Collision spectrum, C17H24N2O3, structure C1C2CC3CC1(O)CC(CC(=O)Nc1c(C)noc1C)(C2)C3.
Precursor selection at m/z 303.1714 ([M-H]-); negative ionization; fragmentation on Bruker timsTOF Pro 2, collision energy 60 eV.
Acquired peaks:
peakList = [(83.0519,10),(96.0329,51,"C4H4N2O-"),(107.0506,12),(111.0558,25,"C5H7N2O-"),(123.0199,43,"C5H3N2O2-"),(133.0637,8),(191.1082,100,"C12H15O2-"),(192.1167,10,"C12H16O2-"),(207.1374,18),(235.1339,7)]
